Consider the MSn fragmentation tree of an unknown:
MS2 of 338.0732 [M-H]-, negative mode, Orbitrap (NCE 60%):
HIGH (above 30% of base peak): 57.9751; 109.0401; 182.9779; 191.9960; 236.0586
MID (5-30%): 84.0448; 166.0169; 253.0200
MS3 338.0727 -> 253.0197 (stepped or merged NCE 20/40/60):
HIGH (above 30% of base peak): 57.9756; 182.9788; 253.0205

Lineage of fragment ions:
C15H17ClN3O2S- -(C4H7NO)-> C11H10ClN2OS-
1. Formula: C15H18ClN3O2S
2. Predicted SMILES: CCCC(=O)Nc1ccc(Cl)c(NC(=S)NC(=O)C2CC2)c1
